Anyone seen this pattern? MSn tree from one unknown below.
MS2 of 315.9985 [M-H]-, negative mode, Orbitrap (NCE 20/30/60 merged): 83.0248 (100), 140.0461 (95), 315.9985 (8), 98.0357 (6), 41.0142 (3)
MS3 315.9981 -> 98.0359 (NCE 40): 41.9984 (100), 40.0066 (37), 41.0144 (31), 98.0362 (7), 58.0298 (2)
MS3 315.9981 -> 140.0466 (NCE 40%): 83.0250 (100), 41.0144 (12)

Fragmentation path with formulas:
C11H11ClN3O2S2- -(C8H7ClOS2)-> C3H4N3O-
C11H11ClN3O2S2- -(C6H5ClS2)-> C5H6N3O2-
Formula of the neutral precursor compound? C11H12ClN3O2S2. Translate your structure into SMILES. CC(=O)NC1=NN(C(C)=O)C(C)(c2ccc(Cl)s2)S1.
